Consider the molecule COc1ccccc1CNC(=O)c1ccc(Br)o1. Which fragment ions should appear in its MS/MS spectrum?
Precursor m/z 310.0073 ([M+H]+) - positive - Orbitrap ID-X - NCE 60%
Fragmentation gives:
65.038 | 5
91.054 | 100
93.070 | 14
107.049 | 4
109.065 | 26
121.065 | 33
144.081 | 3
172.923 | 21
